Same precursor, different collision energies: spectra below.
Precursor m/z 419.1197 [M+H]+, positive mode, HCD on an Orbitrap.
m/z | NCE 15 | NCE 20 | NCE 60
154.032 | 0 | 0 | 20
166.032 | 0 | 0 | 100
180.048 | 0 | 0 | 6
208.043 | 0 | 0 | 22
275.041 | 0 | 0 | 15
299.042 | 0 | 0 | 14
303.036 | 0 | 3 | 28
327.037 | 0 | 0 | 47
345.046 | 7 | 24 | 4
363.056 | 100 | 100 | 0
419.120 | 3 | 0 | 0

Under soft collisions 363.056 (C17H16ClN2O3S+) leads; under hard collisions 166.032 (C8H8NOS+) leads.
Can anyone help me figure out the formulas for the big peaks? 363.056 C17H16ClN2O3S+; 345.046 C17H14ClN2O2S+; 327.037 C17H12ClN2OS+; 303.036 C15H12ClN2OS+; 299.042 C16H12ClN2S+; 275.041 C14H12ClN2S+; 208.043 C10H10NO2S+; 166.032 C8H8NOS+
Which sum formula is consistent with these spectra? C21H23ClN2O3S
Which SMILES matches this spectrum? c1cc(Cl)ccc1C1=NC(CC(=O)OC(C)(C)C)C(=O)Nc2sc(C)c(C)c21
